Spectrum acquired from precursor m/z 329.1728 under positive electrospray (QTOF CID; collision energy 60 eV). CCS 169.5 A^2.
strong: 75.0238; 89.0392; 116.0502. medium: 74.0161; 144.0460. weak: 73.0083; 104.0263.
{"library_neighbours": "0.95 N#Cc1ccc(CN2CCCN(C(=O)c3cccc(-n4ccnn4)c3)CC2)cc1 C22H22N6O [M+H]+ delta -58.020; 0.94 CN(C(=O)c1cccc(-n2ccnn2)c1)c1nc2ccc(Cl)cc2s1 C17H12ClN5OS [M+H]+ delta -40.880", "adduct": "[M+H]+", "neutral_mass": "328.1648", "candidate_formulas": "C16H20N6O2 (+2.3 ppm), C12H28N2O6S (-3.9 ppm), C11H18F2N10 (-8.8 ppm); 46 CHNOPSFCl formulas within 10 ppm", "formula": "C16H20N6O2", "fragments": "144.0460 C9H6NO+, 116.0502 C8H6N+, 89.0392 C7H5+, 75.0238 C6H3+, 74.0161 C6H2+", "groups": "amide, urea, benzene ring, piperazine", "smiles": "CCNC(=O)N1CCN(C(=O)c2cccc(-n3ccnn3)c2)CC1"}
